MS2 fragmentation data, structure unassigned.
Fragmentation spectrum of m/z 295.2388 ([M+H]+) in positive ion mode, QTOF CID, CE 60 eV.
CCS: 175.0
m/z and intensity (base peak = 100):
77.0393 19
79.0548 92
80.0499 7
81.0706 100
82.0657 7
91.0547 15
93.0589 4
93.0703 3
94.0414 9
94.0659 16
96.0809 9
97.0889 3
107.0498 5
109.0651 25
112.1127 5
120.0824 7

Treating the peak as [M+H]+ leaves a neutral of 295.2388 - 1.0073 = 294.2315 Da.
6 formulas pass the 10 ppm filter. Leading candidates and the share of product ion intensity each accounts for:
C10H30N8S +0.4 ppm, 2%
C14H31FN2O3 -1.2 ppm, 3%
C17H30N2O2 +2.7 ppm, 100%
C12H31ClN6 +5.6 ppm, 4%
C10H27FN8O +7.9 ppm, 9%
C17H30N2O2 is favoured by the fragmentation data (+2.7 ppm; RDBE 4).
Explained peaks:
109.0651 C7H9O+, loss of C10H22N2O
96.0809 C6H10N+, loss of C11H21NO2
94.0659 C6H8N+, loss of C11H23NO2
94.0414 C6H6O+, loss of C11H25N2O
91.0547 C7H7+, loss of C10H24N2O2
81.0706 C6H9+, loss of C11H22N2O2
80.0499 C5H6N+, loss of C12H25NO2
79.0548 C6H7+, loss of C11H24N2O2
77.0393 C6H5+, loss of C11H26N2O2
We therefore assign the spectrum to CCOC1CC(N(C)C(=O)C2CC23CCNCC3)C1(C)C, a compound of formula C17H30N2O2.
